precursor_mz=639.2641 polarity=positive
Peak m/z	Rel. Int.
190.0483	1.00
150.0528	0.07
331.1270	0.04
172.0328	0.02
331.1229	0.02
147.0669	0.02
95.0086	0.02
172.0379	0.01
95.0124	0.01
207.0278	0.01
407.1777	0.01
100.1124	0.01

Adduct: [2M+Na]+
Formula: C15H20N2O5
Rdbe: 7
Groups: carboxylic acid; amide; pyridine
Smiles: O=C(O)CN(C(=O)CCn1ccccc1=O)C1CCOCC1
Name: 2-[N-(oxan-4-yl)-3-(2-oxo-1,2-dihydropyridin-1-yl)propanamido]acetic acid
Instrument: Bruker timsTOF Pro 2
Collision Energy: 60 eV
Ccs: 241.8
